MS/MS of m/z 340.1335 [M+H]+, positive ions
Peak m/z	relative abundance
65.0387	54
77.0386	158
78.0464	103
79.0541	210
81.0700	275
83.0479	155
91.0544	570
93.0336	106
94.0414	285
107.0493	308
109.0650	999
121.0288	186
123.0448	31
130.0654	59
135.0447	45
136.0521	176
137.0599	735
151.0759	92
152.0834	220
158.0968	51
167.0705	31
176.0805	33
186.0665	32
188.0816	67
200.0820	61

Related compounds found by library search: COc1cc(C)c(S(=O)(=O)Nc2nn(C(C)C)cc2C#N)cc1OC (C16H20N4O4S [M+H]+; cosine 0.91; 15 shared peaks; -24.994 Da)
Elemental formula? C15H21N3O4S
List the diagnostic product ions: 77.0386 = phenyl
Which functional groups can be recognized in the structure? methoxy, sulfonamide, benzene ring, pyrazole
Propose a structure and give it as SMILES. COc1cc(C)c(S(=O)(=O)Nc2ccnn2C(C)C)cc1OC
What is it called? 4,5-dimethoxy-2-methyl-N-[1-(propan-2-yl)-1H-pyrazol-5-yl]benzene-1-sulfonamide
Instrument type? Bruker timsTOF Pro 2
CE: 60 eV
Collision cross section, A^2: 179.8
